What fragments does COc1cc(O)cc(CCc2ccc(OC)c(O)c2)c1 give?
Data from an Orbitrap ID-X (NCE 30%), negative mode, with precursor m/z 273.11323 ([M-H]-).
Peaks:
121.02902/1000[C7H5O2-] 258.08871/671[C15H14O4-] 136.05250/342[C8H8O2-] 122.03687/318[C7H6O2-] 273.11215/268[C16H17O4-] 191.03433/218 151.03958/189 137.06038/144[C8H9O2-]
